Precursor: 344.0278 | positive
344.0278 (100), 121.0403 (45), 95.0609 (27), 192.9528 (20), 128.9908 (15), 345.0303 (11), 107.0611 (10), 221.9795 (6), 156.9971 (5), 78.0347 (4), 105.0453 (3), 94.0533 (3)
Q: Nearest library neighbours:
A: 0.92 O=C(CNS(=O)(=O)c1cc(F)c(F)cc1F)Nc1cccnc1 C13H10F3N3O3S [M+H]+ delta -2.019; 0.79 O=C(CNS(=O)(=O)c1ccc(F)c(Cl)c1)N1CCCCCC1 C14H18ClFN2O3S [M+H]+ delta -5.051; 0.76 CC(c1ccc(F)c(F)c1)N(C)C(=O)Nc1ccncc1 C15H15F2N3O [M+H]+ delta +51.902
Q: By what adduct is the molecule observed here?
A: [M+H]+
Q: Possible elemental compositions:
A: C13H11ClFN3O3S (+3.4 ppm), C9HF4N9O2 (+4.6 ppm), C14H3F6N3O (+7.3 ppm); 119 CHNOPSFCl formulas within 10 ppm
Q: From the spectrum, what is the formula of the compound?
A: C13H11ClFN3O3S
Q: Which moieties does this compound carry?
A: amide; sulfonamide; benzene ring; pyridine; aryl fluoride; aryl chloride
Q: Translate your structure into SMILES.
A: O=C(CNS(=O)(=O)c1cc(Cl)ccc1F)Nc1cccnc1
Q: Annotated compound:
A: 2-(5-chloro-2-fluorobenzenesulfonamido)-N-(pyridin-3-yl)acetamide
Q: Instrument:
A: Bruker timsTOF Pro 2
Q: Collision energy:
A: 20/40/60 eV combined
Q: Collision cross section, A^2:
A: 179.7
